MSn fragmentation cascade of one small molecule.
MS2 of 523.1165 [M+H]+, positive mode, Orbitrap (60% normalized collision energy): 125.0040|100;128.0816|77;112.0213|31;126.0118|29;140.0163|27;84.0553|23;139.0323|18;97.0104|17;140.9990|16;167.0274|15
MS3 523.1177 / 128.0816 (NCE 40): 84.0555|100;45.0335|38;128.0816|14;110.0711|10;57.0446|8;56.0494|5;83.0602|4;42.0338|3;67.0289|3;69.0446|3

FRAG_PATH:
C19H23N8O6S2+, minus C14H13N5O5S2 gives C5H10N3O+
- Formula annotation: C19H22N8O6S2
- Chemotaxonomic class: Beta lactams
- Structure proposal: CON=C(C(=O)NC1C(=O)N2C(C(=O)O)=C(Cn3ccc(=N)n3CCO)CSC12)c1csc(N)n1
- Name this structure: cefoselisum
